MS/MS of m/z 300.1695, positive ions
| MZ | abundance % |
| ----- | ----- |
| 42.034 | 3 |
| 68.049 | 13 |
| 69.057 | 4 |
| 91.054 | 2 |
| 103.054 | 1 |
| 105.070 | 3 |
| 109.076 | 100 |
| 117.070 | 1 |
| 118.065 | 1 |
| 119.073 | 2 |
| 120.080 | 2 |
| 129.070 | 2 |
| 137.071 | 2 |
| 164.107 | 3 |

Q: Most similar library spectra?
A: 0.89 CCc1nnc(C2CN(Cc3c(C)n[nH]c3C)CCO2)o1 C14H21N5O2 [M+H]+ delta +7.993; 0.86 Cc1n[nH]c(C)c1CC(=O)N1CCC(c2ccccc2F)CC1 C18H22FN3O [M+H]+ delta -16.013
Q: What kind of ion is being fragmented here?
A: [M+H]+
Q: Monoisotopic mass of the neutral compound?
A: 299.1634
Q: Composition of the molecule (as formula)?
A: C17H21N3O2
Q: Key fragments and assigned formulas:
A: 109.076 C6H9N2+, 105.070 C8H9+, 69.057 C4H7N+, 68.049 C4H6N+
Q: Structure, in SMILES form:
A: Cc1n[nH]c(C)c1CC(=O)N1CCOC(c2ccccc2)C1
Q: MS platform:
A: Orbitrap ID-X
Q: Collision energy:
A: NCE 60%
